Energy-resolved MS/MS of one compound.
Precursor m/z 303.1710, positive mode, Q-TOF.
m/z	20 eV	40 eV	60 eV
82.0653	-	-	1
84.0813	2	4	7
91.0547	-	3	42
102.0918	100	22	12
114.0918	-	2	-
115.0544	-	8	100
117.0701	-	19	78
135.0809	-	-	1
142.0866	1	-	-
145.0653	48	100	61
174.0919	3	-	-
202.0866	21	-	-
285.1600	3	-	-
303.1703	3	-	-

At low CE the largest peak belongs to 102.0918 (C5H12NO+); by high CE, 115.0544 (C9H7+) is largest.
Determine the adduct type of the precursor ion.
[M+H]+
What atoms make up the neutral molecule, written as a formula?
C17H22N2O3
Assigned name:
N-{2-[3-(hydroxymethyl)pyrrolidin-1-yl]-2-oxoethyl}-2,3-dihydro-1H-indene-5-carboxamide
Which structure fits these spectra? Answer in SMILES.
O=C(NCC(=O)N1CCC(CO)C1)c1ccc2c(c1)CCC2
